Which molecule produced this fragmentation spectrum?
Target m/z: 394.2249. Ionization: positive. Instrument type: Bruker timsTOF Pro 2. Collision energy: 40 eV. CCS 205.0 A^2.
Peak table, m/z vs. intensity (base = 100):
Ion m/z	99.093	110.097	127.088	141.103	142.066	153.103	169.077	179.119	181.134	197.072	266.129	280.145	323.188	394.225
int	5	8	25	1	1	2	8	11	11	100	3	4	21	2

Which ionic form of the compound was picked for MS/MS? [M+H]+. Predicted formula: C22H27N5O2. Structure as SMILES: Cc1nc(-c2ccccc2)ncc1C(=O)NC1CCN(C2CCN(C)C2=O)CC1. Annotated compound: 4-methyl-N-[1-(1-methyl-2-oxopyrrolidin-3-yl)piperidin-4-yl]-2-phenylpyrimidine-5-carboxamide.
